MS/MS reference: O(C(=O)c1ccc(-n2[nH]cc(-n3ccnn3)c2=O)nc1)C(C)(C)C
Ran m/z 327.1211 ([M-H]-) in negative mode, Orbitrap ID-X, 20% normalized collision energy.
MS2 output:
Major | 327.1199
Moderate | 299.1141, 271.1190, 271.0579, 243.0520, 170.0486
Minor | 244.1086, 215.0472, 214.0383, 199.0624, 193.0982
